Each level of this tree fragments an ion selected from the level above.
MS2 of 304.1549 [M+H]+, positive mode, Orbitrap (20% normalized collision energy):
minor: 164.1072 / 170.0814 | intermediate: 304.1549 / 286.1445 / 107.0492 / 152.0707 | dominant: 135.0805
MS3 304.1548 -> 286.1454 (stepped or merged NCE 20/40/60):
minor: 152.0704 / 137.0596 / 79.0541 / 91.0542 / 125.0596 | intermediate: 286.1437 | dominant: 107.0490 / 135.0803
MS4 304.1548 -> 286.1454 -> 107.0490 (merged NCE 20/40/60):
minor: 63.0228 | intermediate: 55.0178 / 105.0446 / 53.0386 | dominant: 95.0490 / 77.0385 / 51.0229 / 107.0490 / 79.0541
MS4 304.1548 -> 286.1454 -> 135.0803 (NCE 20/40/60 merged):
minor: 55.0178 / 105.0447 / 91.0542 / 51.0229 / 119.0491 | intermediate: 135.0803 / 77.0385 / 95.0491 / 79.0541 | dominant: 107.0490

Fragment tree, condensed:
C17H22NO4+ -(H2O)-> C17H20NO3+ -(C10H13NO2)-> C7H7O+
C17H22NO4+ -(H2O)-> C17H20NO3+ -(C8H9NO2)-> C9H11O+
FORMULA	C17H21NO4
CLASS	Benzenoids > Benzene and substituted derivatives > Phenethylamines
NAME	fenoterol
SMILES	CC(Cc1ccc(O)cc1)NCC(O)c1cc(O)cc(O)c1
